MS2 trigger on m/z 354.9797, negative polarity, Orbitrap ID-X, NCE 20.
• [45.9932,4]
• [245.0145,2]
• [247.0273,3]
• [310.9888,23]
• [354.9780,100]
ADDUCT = [M-H]-
CANDIDATE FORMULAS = C13H9ClN2O6S (0.0 ppm), C9H5ClF4N6OS (-0.1 ppm), C10H10ClFN2O7S (-3.2 ppm), C9H16ClF2O4PS2 (-4.1 ppm); 76 CHNOPSFCl formulas within 5 ppm
FORMULA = C13H9ClN2O6S
SMILES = O=C(O)c1ccccc1NS(=O)(=O)c1ccc(Cl)c([N+](=O)[O-])c1
